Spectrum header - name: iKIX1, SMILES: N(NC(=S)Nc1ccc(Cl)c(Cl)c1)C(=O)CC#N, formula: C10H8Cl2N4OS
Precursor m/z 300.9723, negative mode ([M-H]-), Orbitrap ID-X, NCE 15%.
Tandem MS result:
+++ [over 30%] | 98.0358 [C3H4N3O-] / 233.9660 [C7H6Cl2N3S-] / 266.9839
++ [5 to 30%] | 139.9924 [C4H2N3OS-] / 184.9679 / 300.9716 [C10H7Cl2N4OS-]
+ [up to 5%] | 225.9578
